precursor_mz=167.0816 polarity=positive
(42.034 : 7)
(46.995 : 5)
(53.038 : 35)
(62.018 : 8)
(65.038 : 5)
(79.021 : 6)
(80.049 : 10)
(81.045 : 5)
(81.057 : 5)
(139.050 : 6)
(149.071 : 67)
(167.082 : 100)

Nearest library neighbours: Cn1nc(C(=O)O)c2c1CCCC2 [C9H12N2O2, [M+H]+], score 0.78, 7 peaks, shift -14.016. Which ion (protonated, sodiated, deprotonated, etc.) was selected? [M+H]+. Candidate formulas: C8H10N2O2 (+0.6 ppm). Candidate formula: C8H10N2O2. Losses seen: H2O (water) to 149.071, C2H4 (ethylene) to 139.050. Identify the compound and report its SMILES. C(=O)(O)c1cc(C2CC2)n(C)n1. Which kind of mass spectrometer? Orbitrap ID-X, MSn scans merged into one pseudo-MS2. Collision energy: stepped or merged NCE 20/40/45/60.
